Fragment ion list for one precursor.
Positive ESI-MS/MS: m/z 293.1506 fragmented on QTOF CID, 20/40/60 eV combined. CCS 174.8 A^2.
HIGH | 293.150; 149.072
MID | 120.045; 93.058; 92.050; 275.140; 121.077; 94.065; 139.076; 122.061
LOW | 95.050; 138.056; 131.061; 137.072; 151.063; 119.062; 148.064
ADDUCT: [M+H]+
FORMULA: C15H20N2O4
SMILES: C1CC(C(CNC(=O)c2ccc(C)nc2)C(=O)O)CCO1
